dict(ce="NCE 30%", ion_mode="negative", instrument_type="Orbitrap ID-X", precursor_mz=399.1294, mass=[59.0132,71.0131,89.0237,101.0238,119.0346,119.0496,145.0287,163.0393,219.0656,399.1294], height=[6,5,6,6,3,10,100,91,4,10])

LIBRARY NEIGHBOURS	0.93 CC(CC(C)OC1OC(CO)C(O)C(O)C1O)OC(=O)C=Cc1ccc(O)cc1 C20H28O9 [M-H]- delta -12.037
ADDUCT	[M-H]-
NEUTRAL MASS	400.1369
CANDIDATE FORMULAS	C18H24O10 (-0.7 ppm), C28H17FN2 (-2.3 ppm), C19H25FO6S (+2.7 ppm); 77 CHNOPSFCl formulas within 5 ppm
FORMULA	C18H24O10
FRAGMENTS	219.0656 C12H11O4-, 163.0393 C9H7O3-, 145.0287 C9H5O2-, 119.0496 C8H7O-, 101.0238 C4H5O3-, 89.0237 C3H5O3-, 71.0131 C3H3O2-, 59.0132 C2H3O2-
DIAGNOSTIC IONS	163.0393 = coumarate, 59.0132 = acetate or sugar cross-ring ion
RDBE	7
CLASS	Lipids and lipid-like molecules / Glycerolipids
SMILES	O=C(C=Cc1ccc(O)cc1)OC(CO)COC1OC(CO)C(O)C(O)C1O
NAME	Regaloside H
REPORTED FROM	Lilium pensylvanicum, Lilium mackliniae, Lilium auratum
